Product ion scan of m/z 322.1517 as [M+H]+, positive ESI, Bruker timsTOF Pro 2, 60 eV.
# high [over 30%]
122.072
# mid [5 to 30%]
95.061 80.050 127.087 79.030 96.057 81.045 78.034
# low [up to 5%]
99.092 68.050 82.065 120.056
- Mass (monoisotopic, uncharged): 321.1437
- Elemental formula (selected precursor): C14H20N5O4+
- Molecular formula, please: C14H19N5O4
- Total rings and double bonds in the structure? 8
- Does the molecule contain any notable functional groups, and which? ester, lactam, aniline nitrogen, piperazine, pyrimidine
- Identify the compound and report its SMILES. n1cccnc1NCCOC(=O)CN1CCN(CC)C(=O)C1=O
